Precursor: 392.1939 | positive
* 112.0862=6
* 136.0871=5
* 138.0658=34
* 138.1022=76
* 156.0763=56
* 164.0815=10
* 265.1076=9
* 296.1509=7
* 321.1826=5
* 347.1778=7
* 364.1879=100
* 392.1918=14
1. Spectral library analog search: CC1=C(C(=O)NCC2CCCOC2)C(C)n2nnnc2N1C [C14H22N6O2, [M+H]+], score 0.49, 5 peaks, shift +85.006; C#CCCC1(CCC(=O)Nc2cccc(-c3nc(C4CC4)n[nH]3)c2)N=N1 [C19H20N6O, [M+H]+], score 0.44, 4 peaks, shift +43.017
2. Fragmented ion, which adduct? [M+H]+
3. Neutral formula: C19H21N9O
4. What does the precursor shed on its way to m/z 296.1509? C3H4N4
5. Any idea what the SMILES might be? CC1=C(C(=O)Nc2cccc(-c3n[nH]c(C4CC4)n3)c2)C(C)n2nnnc2N1C
6. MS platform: Orbitrap ID-X
7. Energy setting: NCE 15
